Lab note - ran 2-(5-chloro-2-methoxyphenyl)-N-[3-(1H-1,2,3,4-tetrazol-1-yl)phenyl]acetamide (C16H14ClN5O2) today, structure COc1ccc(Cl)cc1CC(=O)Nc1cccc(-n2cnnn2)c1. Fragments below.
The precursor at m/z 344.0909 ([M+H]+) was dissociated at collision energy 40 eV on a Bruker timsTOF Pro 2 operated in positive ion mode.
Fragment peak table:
80.050 4
89.039 9 C7H5+
90.034 2 C6H4N+
91.054 12 C7H7+
92.050 3 C6H6N+
93.057 7 C6H7N+
99.000 3 C5H4Cl+
107.061 13
117.045 10
125.016 100 C7H6Cl+
127.031 10 C7H8Cl+
133.064 9 C9H9O+
134.072 99
153.022 3
155.026 51 C8H8ClO+
160.051 5
188.057 8 C8H6N5O+
CCS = 190.4
